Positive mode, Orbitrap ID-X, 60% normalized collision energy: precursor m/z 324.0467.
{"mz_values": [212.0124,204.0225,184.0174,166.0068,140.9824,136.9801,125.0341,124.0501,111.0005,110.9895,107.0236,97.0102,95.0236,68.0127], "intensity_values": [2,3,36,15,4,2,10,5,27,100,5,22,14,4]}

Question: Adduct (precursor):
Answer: [M+H]+
Question: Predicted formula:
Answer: C13H13N3O3S2
Question: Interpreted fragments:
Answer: 184.0174 C6H6N3O2S+; 166.0068 C6H4N3OS+; 140.9824 C6H5S2+; 124.0501 C5H6N3O+; 111.0005 C4H3N2S+; 110.9895 C5H3OS+; 107.0236 C5H3N2O+; 97.0102 C5H5S+
Question: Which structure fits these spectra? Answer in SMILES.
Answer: CCOC(=O)c1cnc(SCC(=O)c2cccs2)nc1N
